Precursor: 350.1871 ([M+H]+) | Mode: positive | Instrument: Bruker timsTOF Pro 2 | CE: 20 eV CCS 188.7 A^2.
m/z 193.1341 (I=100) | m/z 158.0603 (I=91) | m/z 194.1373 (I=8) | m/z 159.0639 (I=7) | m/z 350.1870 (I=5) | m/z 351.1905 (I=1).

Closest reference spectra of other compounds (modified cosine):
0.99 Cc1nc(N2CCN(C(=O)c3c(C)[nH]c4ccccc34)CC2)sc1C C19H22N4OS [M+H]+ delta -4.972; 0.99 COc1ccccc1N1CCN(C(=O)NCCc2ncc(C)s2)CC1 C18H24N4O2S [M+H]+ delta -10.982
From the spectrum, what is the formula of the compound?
C21H23N3O2
Structural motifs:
amide; methoxy; aniline nitrogen; benzene ring; indole; piperazine
Compound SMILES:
COc1ccccc1N1CCN(C(=O)c2c(C)[nH]c3ccccc23)CC1
